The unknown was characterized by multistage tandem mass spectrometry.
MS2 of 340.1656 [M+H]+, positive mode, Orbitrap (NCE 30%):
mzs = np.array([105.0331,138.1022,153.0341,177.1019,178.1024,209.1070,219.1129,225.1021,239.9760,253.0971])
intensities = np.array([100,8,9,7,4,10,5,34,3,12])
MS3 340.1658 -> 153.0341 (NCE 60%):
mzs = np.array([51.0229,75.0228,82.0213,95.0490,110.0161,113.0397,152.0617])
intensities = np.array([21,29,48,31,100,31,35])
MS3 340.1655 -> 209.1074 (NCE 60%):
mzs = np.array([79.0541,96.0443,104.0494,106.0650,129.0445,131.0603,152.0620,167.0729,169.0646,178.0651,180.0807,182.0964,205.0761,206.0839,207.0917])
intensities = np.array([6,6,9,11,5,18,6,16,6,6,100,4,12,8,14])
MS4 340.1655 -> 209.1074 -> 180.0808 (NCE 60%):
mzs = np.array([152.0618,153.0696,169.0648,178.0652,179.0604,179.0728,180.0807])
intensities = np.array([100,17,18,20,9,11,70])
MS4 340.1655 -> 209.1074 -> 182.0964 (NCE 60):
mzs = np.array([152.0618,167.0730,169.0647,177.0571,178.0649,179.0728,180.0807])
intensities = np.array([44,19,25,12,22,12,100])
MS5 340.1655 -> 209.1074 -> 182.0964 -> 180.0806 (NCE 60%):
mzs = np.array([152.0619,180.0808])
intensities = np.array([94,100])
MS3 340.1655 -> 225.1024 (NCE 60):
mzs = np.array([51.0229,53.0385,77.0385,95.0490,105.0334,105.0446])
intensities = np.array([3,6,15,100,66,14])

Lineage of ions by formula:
C19H22N3O3+ -(C5H9NO3)-> C14H13N2+ -(CH3N)-> C13H10N+
C19H22N3O3+ -(C5H9NO3)-> C14H13N2+ -(CHN)-> C13H12N+ -(H2)-> C13H10N+
C19H22N3O3+ -(C5H9NO2)-> C14H13N2O+
Based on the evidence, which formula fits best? C19H21N3O3. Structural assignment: O=C(NC(Cc1cccnc1)C(=O)NC1CCOC1)c1ccccc1.
